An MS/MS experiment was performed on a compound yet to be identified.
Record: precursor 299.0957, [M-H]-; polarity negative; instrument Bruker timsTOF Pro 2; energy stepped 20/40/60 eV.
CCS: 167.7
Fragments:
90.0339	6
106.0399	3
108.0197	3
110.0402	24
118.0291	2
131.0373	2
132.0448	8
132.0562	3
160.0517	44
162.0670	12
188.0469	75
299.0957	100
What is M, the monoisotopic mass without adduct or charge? 300.1023. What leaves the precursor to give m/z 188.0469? C6H6FN. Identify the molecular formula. C15H13FN4O2. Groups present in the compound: amide, benzene ring, pyrazole, pyrimidine, aryl fluoride. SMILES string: Cc1[nH]c2ccnn2c(=O)c1CC(=O)Nc1ccccc1F.
